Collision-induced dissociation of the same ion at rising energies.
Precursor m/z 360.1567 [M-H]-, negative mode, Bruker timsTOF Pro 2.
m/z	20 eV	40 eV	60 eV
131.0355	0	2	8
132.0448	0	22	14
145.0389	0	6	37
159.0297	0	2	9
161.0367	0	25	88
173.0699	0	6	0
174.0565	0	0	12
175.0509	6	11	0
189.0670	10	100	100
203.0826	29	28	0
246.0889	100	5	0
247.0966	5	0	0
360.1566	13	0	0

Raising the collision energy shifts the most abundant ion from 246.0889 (C12H12N3O3-) to 189.0670 (C10H9N2O2-).
Fragments: 246.0889 C12H12N3O3-, 203.0826 C11H11N2O2-, 189.0670 C10H9N2O2-, 175.0509 C9H7N2O2-, 174.0565 C10H8NO2-, 161.0367 C8H5N2O2-
Formula: C18H23N3O5
Smiles: CCn1c(=O)c2ccccc2n(CC(=O)NCCC(=O)OC(C)C)c1=O
